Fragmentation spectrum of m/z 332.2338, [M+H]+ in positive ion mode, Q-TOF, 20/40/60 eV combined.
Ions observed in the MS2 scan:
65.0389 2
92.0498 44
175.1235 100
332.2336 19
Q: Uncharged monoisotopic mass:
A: 331.2260
Q: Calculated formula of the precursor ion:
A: C19H30N3O2+
Q: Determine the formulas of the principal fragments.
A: 175.1235 C11H15N2+; 92.0498 C6H6N+
Q: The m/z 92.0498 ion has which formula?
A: C6H6N+
Q: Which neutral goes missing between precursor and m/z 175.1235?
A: C8H15NO2
Q: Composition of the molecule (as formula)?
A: C19H29N3O2
Q: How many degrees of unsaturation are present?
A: 7
Q: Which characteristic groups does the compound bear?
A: amide, tertiary amine, pyridine, piperidine
Q: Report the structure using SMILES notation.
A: CN(CC1CCCCO1)C(=O)C1CCCCN1Cc1cccnc1
Q: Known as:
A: N-methyl-N-[(oxan-2-yl)methyl]-1-[(pyridin-3-yl)methyl]piperidine-2-carboxamide
